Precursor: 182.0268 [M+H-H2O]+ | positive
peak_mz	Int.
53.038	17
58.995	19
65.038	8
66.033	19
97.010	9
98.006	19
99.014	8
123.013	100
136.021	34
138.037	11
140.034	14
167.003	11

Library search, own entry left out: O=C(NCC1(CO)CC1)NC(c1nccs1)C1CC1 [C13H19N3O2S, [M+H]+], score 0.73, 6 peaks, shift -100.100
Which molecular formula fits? C8H9NO3S
Identify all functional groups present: carboxylic acid; thiazole
What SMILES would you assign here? n1cc(C(=O)O)sc1C1CCCO1
Which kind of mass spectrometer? Orbitrap ID-X
Collision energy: 60% (normalized)
